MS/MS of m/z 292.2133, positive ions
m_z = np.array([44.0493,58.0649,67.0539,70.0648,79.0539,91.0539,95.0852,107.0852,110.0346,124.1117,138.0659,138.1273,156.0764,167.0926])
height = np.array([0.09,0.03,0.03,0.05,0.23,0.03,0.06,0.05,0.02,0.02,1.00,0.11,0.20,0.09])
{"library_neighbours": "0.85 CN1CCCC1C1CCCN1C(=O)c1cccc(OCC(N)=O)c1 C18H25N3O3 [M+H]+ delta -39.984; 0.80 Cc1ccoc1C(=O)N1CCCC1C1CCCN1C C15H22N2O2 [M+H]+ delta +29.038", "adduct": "[M+H]+", "candidate_formulas": "C15H25N5O (+0.4 ppm), C15H33NS2 (+2.0 ppm), C12H26FN5O2 (-3.5 ppm), C14H29NO5 (+5.0 ppm)", "formula": "C15H25N5O", "fragments": "167.0926 C7H11N4O+; 138.1273 C9H16N+; 138.0659 C6H8N3O+; 79.0539 C6H7+; 44.0493 C2H6N+", "groups": "amide, tertiary amine, piperidine, pyrrolidine", "smiles": "CCn1nc(C)c(C(=O)N2CCC3(CCCN3C)CC2)n1", "name": "8-(2-ethyl-5-methyl-2H-1,2,3-triazole-4-carbonyl)-1-methyl-1,8-diazaspiro[4.5]decane", "instrument": "Orbitrap ID-X", "collision_energy": "45% (normalized)"}
